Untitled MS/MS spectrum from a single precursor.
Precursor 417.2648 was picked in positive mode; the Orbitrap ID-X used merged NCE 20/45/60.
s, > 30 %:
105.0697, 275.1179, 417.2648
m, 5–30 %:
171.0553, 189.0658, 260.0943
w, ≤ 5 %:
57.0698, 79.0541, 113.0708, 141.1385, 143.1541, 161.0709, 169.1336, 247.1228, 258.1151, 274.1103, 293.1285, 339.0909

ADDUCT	[M+H]+
NEUTRAL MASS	416.2576
PRECURSOR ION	C26H33N4O+
FRAGMENTS	275.1179 C18H15N2O+; 260.0943 C17H12N2O+; 105.0697 C8H9+
FORMULA	C26H32N4O
RDBE	13
GROUPS	amide; tertiary amine; benzene ring; pyridine; piperazine
SMILES	Cc1ccccc1Cn1cc(-c2ccncc2)cc1C(=O)N1CCN(CC(C)C)CC1
NAME	1-{1-[(2-METHYLPHENYL)METHYL]-4-(PYRIDIN-4-YL)-1H-PYRROLE-2-CARBONYL}-4-(2-METHYLPROPYL)PIPERAZINE
